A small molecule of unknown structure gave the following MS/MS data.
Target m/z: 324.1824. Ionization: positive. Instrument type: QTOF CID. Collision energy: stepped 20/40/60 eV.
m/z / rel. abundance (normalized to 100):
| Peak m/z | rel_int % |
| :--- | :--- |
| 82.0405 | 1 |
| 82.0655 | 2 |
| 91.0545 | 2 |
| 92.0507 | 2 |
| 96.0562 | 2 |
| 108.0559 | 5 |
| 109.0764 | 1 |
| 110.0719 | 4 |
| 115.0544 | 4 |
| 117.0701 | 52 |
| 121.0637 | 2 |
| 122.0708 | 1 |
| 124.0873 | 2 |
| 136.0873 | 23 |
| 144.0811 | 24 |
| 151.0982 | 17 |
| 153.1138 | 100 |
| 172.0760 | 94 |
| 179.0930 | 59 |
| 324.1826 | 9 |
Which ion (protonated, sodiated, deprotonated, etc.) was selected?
[M+H]+
Exact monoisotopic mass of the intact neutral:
323.1746
Precursor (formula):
C18H22N5O+
Fragment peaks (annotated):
179.0930 C8H11N4O+, 172.0760 C11H10NO+, 153.1138 C7H13N4+, 144.0811 C10H10N+, 136.0873 C7H10N3+
Looking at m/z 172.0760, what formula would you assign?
C11H10NO+
Give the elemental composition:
C18H21N5O
Total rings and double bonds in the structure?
11
Which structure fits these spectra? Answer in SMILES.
Cc1ccc2[nH]c(C(=O)N3CCC(c4nnc[nH]4)CC3)cc2c1C
